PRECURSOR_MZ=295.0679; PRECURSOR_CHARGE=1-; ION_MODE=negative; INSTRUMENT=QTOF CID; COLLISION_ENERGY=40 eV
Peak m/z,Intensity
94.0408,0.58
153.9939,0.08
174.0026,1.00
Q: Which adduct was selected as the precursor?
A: [M-H]-
Q: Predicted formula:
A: C12H13FN4O2S
Q: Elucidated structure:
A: O=S(=O)(NCCNc1ncccn1)c1ccccc1F
